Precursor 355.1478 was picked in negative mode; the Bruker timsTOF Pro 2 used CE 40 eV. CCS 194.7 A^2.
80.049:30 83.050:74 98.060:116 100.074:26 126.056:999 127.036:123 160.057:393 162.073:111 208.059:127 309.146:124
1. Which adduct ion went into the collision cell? [M+HCOO]-
2. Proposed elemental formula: C16H20F2N2O2
3. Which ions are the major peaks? 208.059 C11H8F2NO-; 160.057 C10H7FN-; 126.056 C6H8NO2-
4. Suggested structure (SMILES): O=C(NC1CCCc2c(F)cc(F)cc21)NC1CCCC1O
5. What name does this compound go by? 1-[(1R)-5,7-difluoro-1,2,3,4-tetrahydronaphthalen-1-yl]-3-[(1R,2R)-2-hydroxycyclopentyl]urea
